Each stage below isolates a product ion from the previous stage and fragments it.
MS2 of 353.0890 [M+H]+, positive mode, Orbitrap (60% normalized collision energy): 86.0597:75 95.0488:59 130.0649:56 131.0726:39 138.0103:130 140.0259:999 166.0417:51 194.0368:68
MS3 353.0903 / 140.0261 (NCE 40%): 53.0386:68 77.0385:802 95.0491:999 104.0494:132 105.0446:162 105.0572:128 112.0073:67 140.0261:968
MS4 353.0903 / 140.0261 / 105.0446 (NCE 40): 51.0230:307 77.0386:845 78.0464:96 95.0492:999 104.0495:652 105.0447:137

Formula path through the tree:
C16H18ClN2O5+, minus C9H11NO5 gives C7H7ClN+
What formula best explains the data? C16H17ClN2O5
Inferred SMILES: O=C(NC1(C(=O)O)CCOC1)C1CC(=O)N(c2ccccc2Cl)C1
